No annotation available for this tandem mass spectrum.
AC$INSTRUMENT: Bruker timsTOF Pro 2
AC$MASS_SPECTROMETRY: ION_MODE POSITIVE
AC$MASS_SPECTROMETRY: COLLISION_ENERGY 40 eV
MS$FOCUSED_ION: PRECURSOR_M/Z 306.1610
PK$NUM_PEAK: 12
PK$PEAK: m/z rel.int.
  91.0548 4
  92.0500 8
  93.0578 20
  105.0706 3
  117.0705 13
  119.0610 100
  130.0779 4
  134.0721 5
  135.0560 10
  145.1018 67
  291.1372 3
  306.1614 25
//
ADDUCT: [M+H]+
FORMULA: C19H19N3O
SMILES: CC1(c2nc(Cc3cccnc3)no2)CCCc2ccccc21
